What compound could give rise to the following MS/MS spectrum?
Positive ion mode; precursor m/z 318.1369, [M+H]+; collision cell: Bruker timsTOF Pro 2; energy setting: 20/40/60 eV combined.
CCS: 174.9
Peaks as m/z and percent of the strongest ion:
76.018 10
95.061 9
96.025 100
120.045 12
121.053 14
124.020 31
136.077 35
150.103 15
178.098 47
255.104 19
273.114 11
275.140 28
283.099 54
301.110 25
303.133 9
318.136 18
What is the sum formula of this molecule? C15H16FN5O2. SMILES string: Cn1nccc1C1NC(=O)CCC1NC(=O)c1ccc(F)cn1.
